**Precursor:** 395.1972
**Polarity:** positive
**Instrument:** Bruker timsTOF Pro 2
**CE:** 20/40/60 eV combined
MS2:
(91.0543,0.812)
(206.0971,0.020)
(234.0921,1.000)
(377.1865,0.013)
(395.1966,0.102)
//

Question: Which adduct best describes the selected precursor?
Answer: [M+H]+
Question: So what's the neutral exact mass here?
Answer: 394.1893
Question: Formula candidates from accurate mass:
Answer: C23H26N2O4 (+1.7 ppm), C16H31FN4O2S2 (+6.8 ppm), C13H27ClF4N6O (+7.2 ppm), C13H30N8O2S2 (-8.6 ppm); 90 CHNOPSFCl formulas within 10 ppm
Question: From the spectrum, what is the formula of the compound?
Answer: C23H26N2O4
Question: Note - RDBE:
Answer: 12
Question: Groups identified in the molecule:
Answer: amide, alcohol, methoxy, benzene ring, indole
Question: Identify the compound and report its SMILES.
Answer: COCC1(O)CCOCC1NC(=O)c1cn(Cc2ccccc2)c2ccccc12
